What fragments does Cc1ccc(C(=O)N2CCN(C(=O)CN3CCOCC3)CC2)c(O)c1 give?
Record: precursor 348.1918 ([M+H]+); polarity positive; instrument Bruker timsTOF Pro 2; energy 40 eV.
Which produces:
70.065;2[C4H8N+] 100.076;100[C5H10NO+] 135.044;9[C8H7O2+] 214.156;13[C10H20N3O2+]
